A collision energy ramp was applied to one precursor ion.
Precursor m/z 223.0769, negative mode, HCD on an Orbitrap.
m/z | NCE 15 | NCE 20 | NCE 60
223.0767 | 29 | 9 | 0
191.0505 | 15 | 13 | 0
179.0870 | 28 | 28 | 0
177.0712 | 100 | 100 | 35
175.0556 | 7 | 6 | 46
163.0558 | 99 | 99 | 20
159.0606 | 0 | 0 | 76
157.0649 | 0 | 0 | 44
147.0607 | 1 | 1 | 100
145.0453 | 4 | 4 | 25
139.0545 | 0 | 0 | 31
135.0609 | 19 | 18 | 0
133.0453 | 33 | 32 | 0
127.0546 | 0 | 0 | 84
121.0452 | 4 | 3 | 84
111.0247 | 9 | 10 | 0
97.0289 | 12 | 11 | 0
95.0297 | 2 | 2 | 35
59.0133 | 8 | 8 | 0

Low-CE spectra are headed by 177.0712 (C11H10FO-); high-CE spectra are headed by 147.0607 (C10H8F-).
{"adduct": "[M-H]-", "fragments": "191.0505 C11H8FO2-; 179.0870 C11H12FO-; 177.0712 C11H10FO-; 175.0556 C11H8FO-; 163.0558 C10H8FO-; 159.0606 C11H8F-; 157.0649 C11H9O-; 147.0607 C10H8F-", "formula": "C12H13FO3", "smiles": "O=C(O)C1(c2ccc(F)cc2)CCOCC1"}
